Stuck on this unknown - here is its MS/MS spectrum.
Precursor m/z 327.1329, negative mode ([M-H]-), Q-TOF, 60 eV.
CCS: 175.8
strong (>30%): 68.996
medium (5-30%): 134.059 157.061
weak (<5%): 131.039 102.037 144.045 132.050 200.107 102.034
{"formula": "C16H19F3N2O2", "smiles": "C1CCCC(NC(=O)c2cccc(C(=O)NC)c2)(C(F)(F)F)C1", "name": "N1-methyl-N3-[1-(trifluoromethyl)cyclohexyl]benzene-1,3-dicarboxamide"}
